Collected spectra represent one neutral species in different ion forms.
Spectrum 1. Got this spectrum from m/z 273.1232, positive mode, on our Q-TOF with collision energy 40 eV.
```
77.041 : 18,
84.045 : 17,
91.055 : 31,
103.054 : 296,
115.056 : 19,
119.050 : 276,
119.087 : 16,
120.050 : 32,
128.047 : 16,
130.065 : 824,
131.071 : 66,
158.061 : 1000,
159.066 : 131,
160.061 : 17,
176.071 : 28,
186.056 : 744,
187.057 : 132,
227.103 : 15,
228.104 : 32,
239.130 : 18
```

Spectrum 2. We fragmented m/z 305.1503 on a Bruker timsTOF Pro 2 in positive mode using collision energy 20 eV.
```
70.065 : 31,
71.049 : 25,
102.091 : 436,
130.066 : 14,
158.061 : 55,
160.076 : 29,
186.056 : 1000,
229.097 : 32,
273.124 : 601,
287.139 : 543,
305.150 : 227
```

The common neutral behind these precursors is 304.1421 from 273.1232 as [M+H-CH3OH]+, 304.1430 from 305.1503 as [M+H]+.
formula: C16H20N2O4
fragments: from the [M+H]+ precursor, 287.139 C16H19N2O3+, 273.124 C15H17N2O3+, 186.056 C11H8NO2+, 158.061 C10H8NO+, 102.091 C5H12NO+
name: N-(2-hydroxy-3-methoxypropyl)-N-methyl-5-(4-methylphenyl)-1,3-oxazole-4-carboxamide
smiles: C(O)(COC)CN(C)C(=O)c1ncoc1-c1ccc(C)cc1
